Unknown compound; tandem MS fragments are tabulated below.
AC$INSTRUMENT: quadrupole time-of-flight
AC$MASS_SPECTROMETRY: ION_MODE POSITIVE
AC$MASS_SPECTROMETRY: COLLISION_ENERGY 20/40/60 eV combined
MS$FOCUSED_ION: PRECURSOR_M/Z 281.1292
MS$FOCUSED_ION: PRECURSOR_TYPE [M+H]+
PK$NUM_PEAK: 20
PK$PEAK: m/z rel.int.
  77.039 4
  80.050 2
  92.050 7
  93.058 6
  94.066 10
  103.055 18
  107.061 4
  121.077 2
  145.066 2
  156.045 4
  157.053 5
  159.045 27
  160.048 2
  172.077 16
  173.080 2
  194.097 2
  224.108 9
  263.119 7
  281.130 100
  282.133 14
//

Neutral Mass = 280.1212
Formula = C17H16N2O2
Groups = amide; benzene ring; pyridine; furan
Smiles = Cc1ccc2oc(C(=O)N(C)Cc3cccnc3)cc2c1
Name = N,5-dimethyl-N-[(pyridin-3-yl)methyl]-1-benzofuran-2-carboxamide
